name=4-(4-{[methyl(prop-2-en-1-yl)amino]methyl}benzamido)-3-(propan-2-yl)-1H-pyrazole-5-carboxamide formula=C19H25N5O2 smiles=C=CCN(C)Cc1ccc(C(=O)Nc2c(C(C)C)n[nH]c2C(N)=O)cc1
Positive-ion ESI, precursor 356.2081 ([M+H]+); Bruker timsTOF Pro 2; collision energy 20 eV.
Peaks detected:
- 146.0603 2
- 150.0667 5
- 167.0932 19
- 188.1074 51
- 193.0728 4
- 257.1402 4
- 268.1089 20
- 270.1246 2
- 285.1352 62
- 338.1985 18
- 339.1824 100
- 356.2088 44
Collision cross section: 199.7
